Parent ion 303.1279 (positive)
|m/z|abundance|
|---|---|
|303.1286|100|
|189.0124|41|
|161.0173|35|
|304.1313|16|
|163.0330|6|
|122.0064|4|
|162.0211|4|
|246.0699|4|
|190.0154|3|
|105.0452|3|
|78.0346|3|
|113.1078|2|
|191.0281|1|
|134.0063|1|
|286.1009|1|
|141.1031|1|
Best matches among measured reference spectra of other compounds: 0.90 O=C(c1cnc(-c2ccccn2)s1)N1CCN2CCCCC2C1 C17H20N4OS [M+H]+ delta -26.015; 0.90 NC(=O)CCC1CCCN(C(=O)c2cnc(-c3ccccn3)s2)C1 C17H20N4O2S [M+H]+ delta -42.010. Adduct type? [M+H]+. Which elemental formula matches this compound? C15H18N4OS. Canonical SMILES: CC1CN(C(=O)c2cnc(-c3ccccn3)s2)CC(C)N1. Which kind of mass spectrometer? Bruker timsTOF Pro 2. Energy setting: 20/40/60 eV combined. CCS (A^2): 173.6.
